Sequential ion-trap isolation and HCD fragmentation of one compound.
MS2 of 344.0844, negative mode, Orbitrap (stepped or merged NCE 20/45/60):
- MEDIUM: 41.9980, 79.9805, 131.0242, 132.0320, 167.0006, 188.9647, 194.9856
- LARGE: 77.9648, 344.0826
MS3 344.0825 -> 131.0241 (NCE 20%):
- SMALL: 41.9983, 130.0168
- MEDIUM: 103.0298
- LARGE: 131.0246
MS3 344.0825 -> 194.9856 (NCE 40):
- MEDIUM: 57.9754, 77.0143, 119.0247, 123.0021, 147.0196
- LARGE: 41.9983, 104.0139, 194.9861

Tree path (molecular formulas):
C14H19ClN3O3S- -(C7H16ClNO2S)-> C7H3N2O-
Identify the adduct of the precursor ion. [M-H]-
Formula: C14H20ClN3O3S
Common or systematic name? clopamide
Compound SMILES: N1(NC(=O)c2ccc(Cl)c(S(N)(=O)=O)c2)C(C)CCCC1C
